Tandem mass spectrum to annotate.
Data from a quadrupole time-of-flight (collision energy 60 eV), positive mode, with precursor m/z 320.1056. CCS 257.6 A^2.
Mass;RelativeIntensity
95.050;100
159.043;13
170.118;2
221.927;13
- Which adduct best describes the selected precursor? [M+H]+
- Formula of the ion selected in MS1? C17H19ClNO3+
- Write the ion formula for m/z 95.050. C6H7O+
- From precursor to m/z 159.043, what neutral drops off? C7H12ClNO
- What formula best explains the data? C17H18ClNO3
- IHD? 9
- Identify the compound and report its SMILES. Cc1ccc(CN(C(=O)COc2ccccc2Cl)C2CC2)o1
